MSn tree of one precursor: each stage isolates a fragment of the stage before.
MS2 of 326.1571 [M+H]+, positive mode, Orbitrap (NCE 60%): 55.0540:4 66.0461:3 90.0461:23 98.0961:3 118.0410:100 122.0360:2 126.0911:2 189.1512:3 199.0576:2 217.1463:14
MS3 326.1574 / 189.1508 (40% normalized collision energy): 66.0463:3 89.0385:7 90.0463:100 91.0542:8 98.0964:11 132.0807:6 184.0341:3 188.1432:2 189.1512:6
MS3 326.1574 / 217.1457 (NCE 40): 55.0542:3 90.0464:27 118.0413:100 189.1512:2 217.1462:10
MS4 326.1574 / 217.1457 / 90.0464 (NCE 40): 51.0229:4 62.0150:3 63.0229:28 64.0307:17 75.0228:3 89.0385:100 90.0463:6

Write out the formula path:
C20H24NOS+, minus C7H5OS gives C13H19N+
C20H24NOS+, minus C6H5S gives C14H19NO+, minus C7H13NO gives C7H6+
1. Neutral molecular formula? C20H23NOS
2. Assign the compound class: Benzoic acids and derivatives
3. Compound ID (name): 1-azepanyl-[4-[(phenylthio)methyl]phenyl]methanone
4. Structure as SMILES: O=C(c1ccc(CSc2ccccc2)cc1)N1CCCCCC1
